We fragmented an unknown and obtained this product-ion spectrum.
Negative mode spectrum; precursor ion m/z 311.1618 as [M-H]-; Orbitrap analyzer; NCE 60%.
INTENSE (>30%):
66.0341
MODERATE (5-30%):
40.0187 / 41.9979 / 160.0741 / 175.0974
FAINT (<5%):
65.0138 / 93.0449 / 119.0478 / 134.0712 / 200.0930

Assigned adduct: [M-H]-. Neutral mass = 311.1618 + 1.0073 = 312.1691 Da.
Accurate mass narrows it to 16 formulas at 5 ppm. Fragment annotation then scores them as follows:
C11H20F4N6 +1.7 ppm, 88%
C16H20N6O -2.5 ppm, 99%
C8H22ClFN10 -3.4 ppm, 91%
m/z 41.9979 is explained by C16H20N6O as CNO-; no subformula of C8H22ClFN10 matches it.
The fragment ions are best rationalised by C16H20N6O (delta -2.5 ppm, RDBE 10).
Fragment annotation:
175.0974 C9H11N4-, loss of C7H8N2O
160.0741 C8H8N4-, loss of C8H11N2O
66.0341 C4H4N-, loss of C12H15N5O
41.9979 CNO-, loss of C15H19N5; cyanate
40.0187 C2H2N-, loss of C14H17N5O
Fragment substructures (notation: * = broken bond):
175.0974 *c1cc(-c2c(C)nn(C)c2C)n[nH]1
66.0341 *n1cccc1
Taken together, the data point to Cc1nn(C)c(C)c1-c1cc(C(=O)NCCn2cccc2)[nH]n1 (C16H20N6O).
